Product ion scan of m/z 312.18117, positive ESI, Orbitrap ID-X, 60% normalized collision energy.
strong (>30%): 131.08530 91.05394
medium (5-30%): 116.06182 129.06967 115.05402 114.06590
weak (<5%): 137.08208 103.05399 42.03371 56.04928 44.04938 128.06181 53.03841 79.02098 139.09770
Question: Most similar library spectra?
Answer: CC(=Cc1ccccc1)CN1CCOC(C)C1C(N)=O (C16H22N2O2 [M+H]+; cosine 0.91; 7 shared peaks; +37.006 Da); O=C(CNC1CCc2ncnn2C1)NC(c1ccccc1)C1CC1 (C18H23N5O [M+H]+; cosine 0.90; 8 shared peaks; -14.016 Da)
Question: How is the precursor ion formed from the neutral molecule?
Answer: [M+H-H2O]+
Question: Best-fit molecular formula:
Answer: C17H23N5O2
Question: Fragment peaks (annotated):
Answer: 137.08208 C6H9N4+, 131.08530 C10H11+, 129.06967 C10H9+, 116.06182 C9H8+, 115.05402 C9H7+, 103.05399 C8H7+, 91.05394 C7H7+
Question: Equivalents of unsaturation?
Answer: 9
Question: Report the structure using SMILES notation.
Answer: Cc1nc2n(n1)CCN(C(=O)NCc1ccc(C(C)(C)O)cc1)C2
